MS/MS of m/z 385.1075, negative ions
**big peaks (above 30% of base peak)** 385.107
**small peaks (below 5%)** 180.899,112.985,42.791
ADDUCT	[M-H]-
NEUTRAL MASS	386.1146
CANDIDATE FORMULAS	C19H19ClN4O3 (+0.5 ppm), C15H20FN4O5P (-2.0 ppm), C17H23FN2O3S2 (+3.5 ppm), C28H18S (+4.8 ppm); 79 CHNOPSFCl formulas within 5 ppm
FORMULA	C19H19ClN4O3
INSTRUMENT	Orbitrap ID-X
COLLISION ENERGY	20% (normalized)
